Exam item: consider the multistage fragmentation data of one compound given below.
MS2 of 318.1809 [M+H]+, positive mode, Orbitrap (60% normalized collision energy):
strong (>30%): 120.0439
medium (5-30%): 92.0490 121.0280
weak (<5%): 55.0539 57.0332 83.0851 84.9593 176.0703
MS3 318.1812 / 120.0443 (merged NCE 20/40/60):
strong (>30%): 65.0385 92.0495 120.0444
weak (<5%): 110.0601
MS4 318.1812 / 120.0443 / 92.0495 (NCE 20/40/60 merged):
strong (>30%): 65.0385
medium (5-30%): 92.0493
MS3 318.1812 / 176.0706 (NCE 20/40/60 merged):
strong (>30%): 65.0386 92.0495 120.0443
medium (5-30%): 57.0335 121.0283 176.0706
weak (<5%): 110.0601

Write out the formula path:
C17H24N3O3+, minus C10H18N2O2 gives C7H6NO+, minus CO gives C6H6N+
C17H24N3O3+, minus C7H14N2O gives C10H10NO2+
Identify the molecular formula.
C17H23N3O3
Top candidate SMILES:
CCC(=O)Nc1ccc(C(=O)NNC(=O)C2CCCCC2)cc1
